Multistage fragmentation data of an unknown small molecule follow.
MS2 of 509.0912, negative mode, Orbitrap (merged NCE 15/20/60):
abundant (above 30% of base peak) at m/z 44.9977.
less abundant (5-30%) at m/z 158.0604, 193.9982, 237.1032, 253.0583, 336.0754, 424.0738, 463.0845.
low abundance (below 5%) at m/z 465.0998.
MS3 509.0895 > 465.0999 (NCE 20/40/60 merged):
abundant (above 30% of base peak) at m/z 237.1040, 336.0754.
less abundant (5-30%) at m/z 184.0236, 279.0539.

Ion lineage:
C22H17F4N4O4S- -(CO2)-> C21H17F4N4O2S-
{"adduct": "[M+HCOO]-", "formula": "C21H16F4N4O2S", "class": "Azolidines / Imidazolidines", "smiles": "CNC(=O)c1ccc(N2C(=S)N(c3ccc(C#N)c(C(F)(F)F)c3)C(=O)C2(C)C)cc1F", "name": "Enzalutamide"}
